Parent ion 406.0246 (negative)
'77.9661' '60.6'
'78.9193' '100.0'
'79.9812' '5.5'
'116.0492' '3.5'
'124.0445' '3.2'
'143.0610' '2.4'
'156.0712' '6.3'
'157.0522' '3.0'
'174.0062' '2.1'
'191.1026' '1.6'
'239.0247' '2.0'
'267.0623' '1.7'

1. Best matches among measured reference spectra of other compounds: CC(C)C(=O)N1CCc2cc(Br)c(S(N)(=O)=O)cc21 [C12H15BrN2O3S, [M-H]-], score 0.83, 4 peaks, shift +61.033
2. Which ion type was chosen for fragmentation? [M-H]-
3. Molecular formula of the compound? C14H19BrFN3O3S
4. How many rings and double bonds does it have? 6
5. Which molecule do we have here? 3-[1-(2-bromo-6-fluoro-4-sulfamoylphenyl)piperidin-3-yl]propanamide
6. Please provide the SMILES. NC(=O)CCC1CCCN(c2c(F)cc(S(N)(=O)=O)cc2Br)C1
7. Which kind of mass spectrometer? Bruker timsTOF Pro 2
8. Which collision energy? 60 eV
9. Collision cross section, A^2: 177.7
